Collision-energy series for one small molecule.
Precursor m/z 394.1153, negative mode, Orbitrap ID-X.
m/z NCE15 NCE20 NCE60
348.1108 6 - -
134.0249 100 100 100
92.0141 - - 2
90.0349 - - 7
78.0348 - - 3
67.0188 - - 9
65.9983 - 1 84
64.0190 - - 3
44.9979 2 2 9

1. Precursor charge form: [M+HCOO]-
2. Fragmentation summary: 134.0249 C7H4NO2-; 65.9983 C3NO-
3. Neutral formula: C18H15N5O3
4. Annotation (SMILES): Cn1nc(-c2ccncc2)cc1CNC(=O)c1cc(-c2ccco2)on1
